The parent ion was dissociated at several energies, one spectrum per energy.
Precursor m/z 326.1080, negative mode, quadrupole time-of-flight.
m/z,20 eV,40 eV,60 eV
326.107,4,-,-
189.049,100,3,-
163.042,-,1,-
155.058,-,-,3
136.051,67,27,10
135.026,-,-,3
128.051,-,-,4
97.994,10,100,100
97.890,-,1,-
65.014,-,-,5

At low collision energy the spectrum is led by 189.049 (C10H9N2S-); at high energy, 97.994 (C3H2N2S-) takes over.
Anyone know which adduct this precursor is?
[M-H]-
Q: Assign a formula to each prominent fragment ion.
189.049 C10H9N2S-; 136.051 C6H6N3O-; 97.994 C3H2N2S-
Which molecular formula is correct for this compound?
C16H17N5OS
Annotation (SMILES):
Cc1n[nH]c(C)c1NC(=O)Nc1ncc(Cc2ccccc2)s1
